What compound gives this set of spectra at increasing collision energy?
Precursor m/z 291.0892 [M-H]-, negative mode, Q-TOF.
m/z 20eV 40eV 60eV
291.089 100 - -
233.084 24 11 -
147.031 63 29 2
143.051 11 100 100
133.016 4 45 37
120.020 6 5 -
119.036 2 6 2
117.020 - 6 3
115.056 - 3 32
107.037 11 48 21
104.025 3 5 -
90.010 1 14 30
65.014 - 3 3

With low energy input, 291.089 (C16H11N4O2-) is the prominent product ion; with high energy input, 143.051 (C10H7O-) is.
Assigned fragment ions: 147.031 C6H3N4O-, 143.051 C10H7O-, 133.016 C5HN4O-, 115.056 C9H7-, 107.037 C4H3N4-, 90.010 C4N3-. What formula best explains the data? C16H12N4O2. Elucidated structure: N#Cc1cn[nH]c1NC(=O)COc1ccc2ccccc2c1. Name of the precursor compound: N-(4-cyano-1H-pyrazol-5-yl)-2-(naphthalen-2-yloxy)acetamide.
